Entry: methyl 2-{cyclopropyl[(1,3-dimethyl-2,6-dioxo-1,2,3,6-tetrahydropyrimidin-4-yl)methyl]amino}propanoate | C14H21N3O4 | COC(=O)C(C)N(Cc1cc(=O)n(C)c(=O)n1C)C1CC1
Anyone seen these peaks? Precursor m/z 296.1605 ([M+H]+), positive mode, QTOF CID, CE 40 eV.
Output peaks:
| m/z | relative abundance | label |
| --- | --- | --- |
| 84.082 | 17 | C5H10N+ |
| 95.061 | 40 | C5H7N2+ |
| 98.095 | 21 | C6H12N+ |
| 108.080 | 32 | C7H10N+ |
| 123.055 | 22 | C6H7N2O+ |
| 125.072 | 58 | C6H9N2O+ |
| 128.108 | 100 | C7H14NO+ |
| 136.076 | 38 | C8H10NO+ |
| 141.065 | 26 | C6H9N2O2+ |
| 156.103 | 37 | C8H14NO2+ |
| 167.082 | 44 |  |
| 193.096 | 16 | C10H13N2O2+ |
